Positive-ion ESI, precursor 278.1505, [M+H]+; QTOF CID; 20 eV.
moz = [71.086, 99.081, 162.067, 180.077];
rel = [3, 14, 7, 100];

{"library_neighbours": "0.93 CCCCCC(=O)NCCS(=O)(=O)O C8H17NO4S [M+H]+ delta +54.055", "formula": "C14H19N3O3", "smiles": "CC(C)(C)CC(=O)OCCn1nc2ccccn2c1=O"}
